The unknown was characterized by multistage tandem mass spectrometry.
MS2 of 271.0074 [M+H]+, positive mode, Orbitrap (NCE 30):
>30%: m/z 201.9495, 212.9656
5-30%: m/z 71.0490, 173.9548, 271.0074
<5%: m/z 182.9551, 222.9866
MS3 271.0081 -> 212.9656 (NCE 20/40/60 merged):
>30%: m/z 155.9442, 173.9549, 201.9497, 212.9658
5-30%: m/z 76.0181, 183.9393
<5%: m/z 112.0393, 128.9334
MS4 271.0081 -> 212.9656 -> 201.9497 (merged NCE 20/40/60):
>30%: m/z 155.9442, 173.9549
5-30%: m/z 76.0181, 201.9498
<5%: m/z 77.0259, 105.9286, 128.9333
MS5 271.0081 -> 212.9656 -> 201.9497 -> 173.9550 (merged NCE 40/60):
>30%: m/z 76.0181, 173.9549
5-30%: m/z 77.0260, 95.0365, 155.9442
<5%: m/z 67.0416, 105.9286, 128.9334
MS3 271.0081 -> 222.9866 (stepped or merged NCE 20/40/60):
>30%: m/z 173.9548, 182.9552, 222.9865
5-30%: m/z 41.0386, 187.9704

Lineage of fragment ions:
C10H12BrN2O2+ -(C3H6O)-> C7H6BrN2O+
C10H12BrN2O2+ -(CH4O2)-> C9H8BrN2+
{"formula": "C10H11BrN2O2", "smiles": "C(=O)(c1ccc(Br)cn1)N1CC(CO)C1"}
